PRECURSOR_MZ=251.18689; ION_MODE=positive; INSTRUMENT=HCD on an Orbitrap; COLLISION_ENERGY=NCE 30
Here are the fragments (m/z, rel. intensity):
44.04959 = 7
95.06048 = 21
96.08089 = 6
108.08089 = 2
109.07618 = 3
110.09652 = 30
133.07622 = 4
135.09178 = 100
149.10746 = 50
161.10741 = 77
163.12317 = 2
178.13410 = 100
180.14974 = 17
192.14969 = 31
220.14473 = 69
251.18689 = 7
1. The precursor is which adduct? [M+H]+
2. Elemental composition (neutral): C13H22N4O
3. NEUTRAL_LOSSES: CH5N (methylamine) to 220.14473
4. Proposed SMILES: c1c(C2C(CNC(C)=O)CCCN2C)cnn1C
